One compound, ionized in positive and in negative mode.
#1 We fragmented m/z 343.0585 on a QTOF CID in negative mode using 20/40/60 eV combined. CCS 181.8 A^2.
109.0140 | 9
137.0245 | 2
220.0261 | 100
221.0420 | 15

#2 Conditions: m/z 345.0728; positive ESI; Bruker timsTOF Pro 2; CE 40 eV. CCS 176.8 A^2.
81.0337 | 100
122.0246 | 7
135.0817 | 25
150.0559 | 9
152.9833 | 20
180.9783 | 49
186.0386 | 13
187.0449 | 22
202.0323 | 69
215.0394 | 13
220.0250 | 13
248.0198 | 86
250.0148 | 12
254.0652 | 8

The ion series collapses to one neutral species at 344.0658 from 343.0585 as [M-H]-; 344.0655 from 345.0728 as [M+H]+.
{"formula": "C17H16N2O2S2", "fragments": "from the [M+H]+ precursor, 248.0198 C12H10NOS2+, 202.0323 C11H8NOS+, 187.0449 C11H9NS+, 180.9783 C8H5OS2+, 81.0337 C5H5O+", "smiles": "O=C(NCc1ccco1)c1c(-n2cccc2)sc2c1CCSC2"}
